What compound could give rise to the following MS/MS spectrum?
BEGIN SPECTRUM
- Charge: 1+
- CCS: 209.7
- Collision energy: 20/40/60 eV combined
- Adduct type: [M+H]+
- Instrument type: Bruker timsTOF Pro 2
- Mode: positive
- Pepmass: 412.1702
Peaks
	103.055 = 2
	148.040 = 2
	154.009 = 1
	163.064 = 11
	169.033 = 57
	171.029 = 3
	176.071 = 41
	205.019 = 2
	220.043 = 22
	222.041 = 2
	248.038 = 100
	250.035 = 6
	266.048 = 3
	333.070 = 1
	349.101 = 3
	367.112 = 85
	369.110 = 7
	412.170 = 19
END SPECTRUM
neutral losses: C2H7N (dimethylamine or ethylamine) to 367.112
formula: C22H25N3O3S
rdbe: 12
groups: amide, methoxy, tertiary amine, benzene ring, thiazole
name: 2-(3,4-dimethoxyphenyl)-N-[2-(dimethylamino)-2-phenylethyl]-1,3-thiazole-4-carboxamide
smiles: COc1ccc(-c2nc(C(=O)NCC(c3ccccc3)N(C)C)cs2)cc1OC
